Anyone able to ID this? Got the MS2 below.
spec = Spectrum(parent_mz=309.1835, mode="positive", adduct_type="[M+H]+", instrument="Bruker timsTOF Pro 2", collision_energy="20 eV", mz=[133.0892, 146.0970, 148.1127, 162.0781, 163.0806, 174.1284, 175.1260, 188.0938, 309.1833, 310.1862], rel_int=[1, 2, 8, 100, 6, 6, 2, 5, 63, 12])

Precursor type [M+H]+; M(neutral) = 309.1835 - 1.0073 = 308.1762 Da.
Formula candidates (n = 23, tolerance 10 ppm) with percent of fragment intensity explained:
C14H21FN6O +0.4 ppm, 86%
C16H25ClN4 -1.8 ppm, 12%
C17H20N6 +4.1 ppm, 86%
C14H24N6S -6.8 ppm, 86%
Rather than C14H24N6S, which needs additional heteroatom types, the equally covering C17H20N6 is selected (+4.1 ppm, RDBE 11).
Which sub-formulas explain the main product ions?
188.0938 C9H10N5+, loss of C8H11N
174.1284 C12H16N+, loss of C5H5N5
162.0781 C7H8N5+, loss of C10H13N
148.1127 C10H14N+, loss of C7H7N5
These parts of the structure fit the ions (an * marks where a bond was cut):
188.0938 *CCN(CC*)c1nccn2cnnc12
174.1284 *CCN(CC*)c1cccc(C)c1C
Identification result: 1-(2,3-dimethylphenyl)-4-{[1,2,4]triazolo[4,3-a]pyrazin-8-yl}piperazine (C17H20N6) with SMILES Cc1cccc(N2CCN(c3nccn4cnnc34)CC2)c1C.
